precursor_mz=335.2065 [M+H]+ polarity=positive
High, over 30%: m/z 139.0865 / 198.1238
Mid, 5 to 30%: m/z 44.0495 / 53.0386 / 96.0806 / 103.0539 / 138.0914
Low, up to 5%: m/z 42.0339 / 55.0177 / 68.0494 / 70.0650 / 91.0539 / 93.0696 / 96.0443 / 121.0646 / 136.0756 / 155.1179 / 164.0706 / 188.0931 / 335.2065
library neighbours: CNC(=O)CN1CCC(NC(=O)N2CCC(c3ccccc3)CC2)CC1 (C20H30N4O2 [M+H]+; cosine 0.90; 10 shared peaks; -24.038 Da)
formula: C17H26N4O3
smiles: CNC(=O)CN1CCC(NC(=O)N2CCC(c3ccco3)C2)CC1
instrument: Orbitrap ID-X, MSn scans merged into one pseudo-MS2
collision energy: merged NCE 20/30/40/60
